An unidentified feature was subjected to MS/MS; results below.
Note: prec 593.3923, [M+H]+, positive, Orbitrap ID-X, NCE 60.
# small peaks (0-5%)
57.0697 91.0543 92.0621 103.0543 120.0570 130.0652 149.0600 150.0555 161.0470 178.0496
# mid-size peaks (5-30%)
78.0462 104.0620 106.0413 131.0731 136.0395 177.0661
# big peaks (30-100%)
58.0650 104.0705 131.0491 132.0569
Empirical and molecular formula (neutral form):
C31H52N4O7
Deduced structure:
C(CCCCCCCCCCC)CC(=O)NC(COC(=O)CN(C)C)C(OC(=O)CN(C)C)c1ccc([N+](=O)[O-])cc1
